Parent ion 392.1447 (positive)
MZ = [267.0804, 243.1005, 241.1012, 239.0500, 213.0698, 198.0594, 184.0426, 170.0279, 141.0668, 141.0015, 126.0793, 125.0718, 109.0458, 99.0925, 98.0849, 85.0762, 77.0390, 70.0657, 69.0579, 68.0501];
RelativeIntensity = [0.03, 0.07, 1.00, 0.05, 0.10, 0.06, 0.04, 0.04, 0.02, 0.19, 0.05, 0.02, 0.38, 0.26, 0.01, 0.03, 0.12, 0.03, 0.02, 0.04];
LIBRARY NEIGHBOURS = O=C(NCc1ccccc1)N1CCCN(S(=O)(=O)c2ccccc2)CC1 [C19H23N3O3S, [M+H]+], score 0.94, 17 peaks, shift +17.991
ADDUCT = [M+H]+
NEUTRAL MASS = 391.1366
CANDIDATE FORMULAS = C19H22FN3O3S (+2.1 ppm), C19H25N3O2S2 (-3.6 ppm), C10H27FN7O2PS2 (-3.9 ppm), C14H22F5N3O2S (+5.5 ppm), C15H25N3O7S (-10.0 ppm); 121 CHNOPSFCl formulas within 10 ppm
FORMULA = C19H22FN3O3S
FRAGMENTS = 109.0458 C7H6F+; 99.0925 C5H11N2+; 77.0390 C6H5+
SMILES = O=C(NCc1ccc(F)cc1)N1CCCN(S(=O)(=O)c2ccccc2)CC1
INSTRUMENT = Bruker timsTOF Pro 2
COLLISION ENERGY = 40 eV
CCS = 186.2
